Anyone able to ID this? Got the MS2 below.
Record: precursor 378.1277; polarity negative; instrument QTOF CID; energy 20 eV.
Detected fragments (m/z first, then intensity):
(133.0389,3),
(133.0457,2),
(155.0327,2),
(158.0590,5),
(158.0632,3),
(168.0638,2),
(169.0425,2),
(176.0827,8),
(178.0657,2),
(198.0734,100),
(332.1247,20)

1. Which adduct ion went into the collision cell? [M+HCOO]-
2. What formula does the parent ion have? C18H18F2N3O4-
3. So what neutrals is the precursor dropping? CH2O2 (formic acid from the adduct) to 332.1247
4. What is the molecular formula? C17H17F2N3O2
5. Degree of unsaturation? 10
6. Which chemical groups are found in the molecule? urea, benzene ring, pyridine, morpholine, aryl fluoride
7. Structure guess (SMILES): O=C(NCc1cccnc1)N1CCOC(c2ccc(F)c(F)c2)C1
